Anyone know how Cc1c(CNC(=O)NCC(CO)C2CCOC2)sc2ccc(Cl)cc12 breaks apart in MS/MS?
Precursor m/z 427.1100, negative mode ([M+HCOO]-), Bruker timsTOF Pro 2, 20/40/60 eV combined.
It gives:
HIGH	381.105
MID	113.061	170.082	180.989	210.015
LOW	235.995	427.108
CCS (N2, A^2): 202.5
